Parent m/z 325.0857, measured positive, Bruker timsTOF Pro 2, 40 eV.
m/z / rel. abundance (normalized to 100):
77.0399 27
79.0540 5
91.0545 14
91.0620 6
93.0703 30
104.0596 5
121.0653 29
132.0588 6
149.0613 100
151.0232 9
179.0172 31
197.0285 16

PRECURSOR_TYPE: [M+H]+
Monoisotopic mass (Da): 324.0780
Which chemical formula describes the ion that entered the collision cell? C14H17N2O5S+
Which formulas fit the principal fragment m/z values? 179.0172 C9H7O2S+, 149.0613 C9H9O2+, 121.0653 C8H9O+, 93.0703 C7H9+, 77.0399 C6H5+
Peak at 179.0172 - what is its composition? C9H7O2S+
Anyone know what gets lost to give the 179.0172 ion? C5H10N2O3
Characteristic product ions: 77.0399 = phenyl
Neutral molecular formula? C14H16N2O5S
Double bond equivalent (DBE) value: 8
Anyone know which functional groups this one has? carboxylic acid; aniline nitrogen; sulfonamide; benzene ring
Propose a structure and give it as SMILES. CCc1oncc1NS(=O)(=O)c1cc(C)c(C)c(C(=O)O)c1
